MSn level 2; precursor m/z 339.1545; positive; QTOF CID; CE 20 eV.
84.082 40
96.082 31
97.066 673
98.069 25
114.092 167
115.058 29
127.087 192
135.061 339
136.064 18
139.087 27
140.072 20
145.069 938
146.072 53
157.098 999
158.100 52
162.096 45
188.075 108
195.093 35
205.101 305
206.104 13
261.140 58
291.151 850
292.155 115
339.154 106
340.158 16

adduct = [M+H]+
neutral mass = 338.1464
candidate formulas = C17H23FN2O2S (+2.4 ppm), C15H28FO3PS (-2.5 ppm), C17H26N2OS2 (-4.2 ppm), C22H23FS (-9.5 ppm); 53 CHNOPSFCl formulas within 10 ppm
formula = C17H23FN2O2S
fragments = 291.151 C16H20FN2O2+, 188.075 C8H14NO2S+, 157.098 C7H13N2O2+, 145.069 C7H13OS+, 135.061 C9H8F+, 127.087 C6H11N2O+, 114.092 C6H12NO+, 97.066 C6H9O+
groups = urea; thioether; benzene ring; aryl fluoride
smiles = CSC1(CNC(=O)NC2CCc3ccc(F)cc32)CCOCC1
